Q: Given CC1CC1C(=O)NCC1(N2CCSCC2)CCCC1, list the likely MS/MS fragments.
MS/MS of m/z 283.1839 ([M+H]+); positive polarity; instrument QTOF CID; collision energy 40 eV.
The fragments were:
76.0218 = 9; 79.0544 = 7; 81.0700 = 30; 83.0492 = 100; 98.0967 = 82;
104.0530 = 34; 180.1390 = 9
Collision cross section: 167.3
